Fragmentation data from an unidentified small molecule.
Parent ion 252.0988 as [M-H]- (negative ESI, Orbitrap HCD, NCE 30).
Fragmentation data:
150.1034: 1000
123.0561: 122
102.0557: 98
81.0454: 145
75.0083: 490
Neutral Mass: 253.1063
Precursor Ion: C11H14N3O4-
Fragments: 150.1034 C8H12N3-, 81.0454 C4H5N2-, 75.0083 C2H3O3-
Formula: C11H15N3O4
Rdbe: 6
Groups: carboxylic acid, lactam, morpholine, pyrazole
Smiles: CCN1C(=O)COC(C(=O)O)C1c1ccnn1C
